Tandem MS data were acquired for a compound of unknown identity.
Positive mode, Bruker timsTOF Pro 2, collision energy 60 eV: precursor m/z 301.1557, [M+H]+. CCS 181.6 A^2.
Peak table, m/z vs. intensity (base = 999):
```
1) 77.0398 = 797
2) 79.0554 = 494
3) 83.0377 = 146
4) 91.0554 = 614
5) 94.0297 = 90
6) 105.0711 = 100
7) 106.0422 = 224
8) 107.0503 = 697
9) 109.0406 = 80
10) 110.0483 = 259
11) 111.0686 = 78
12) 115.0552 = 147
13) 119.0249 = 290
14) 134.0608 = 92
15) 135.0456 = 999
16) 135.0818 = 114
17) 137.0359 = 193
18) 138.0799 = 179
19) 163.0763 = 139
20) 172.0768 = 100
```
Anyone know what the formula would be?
C17H20N2O3
What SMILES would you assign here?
CCOc1cc(C(=O)Nc2ccc(=O)n(CC)c2)ccc1C
What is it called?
3-ethoxy-N-(1-ethyl-6-oxo-1,6-dihydropyridin-3-yl)-4-methylbenzamide
